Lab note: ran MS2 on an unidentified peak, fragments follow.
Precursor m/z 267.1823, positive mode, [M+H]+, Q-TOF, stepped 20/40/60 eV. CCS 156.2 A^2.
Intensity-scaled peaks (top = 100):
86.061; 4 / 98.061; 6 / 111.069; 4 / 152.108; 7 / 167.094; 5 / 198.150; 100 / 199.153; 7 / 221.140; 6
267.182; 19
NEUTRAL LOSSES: C2H6O (ethanol) to 221.140
FORMULA: C13H22N4O2
GROUPS: tertiary amine; morpholine
SMILES: CCOC1CC(CN2CCOCC2c2nc[nH]n2)C1
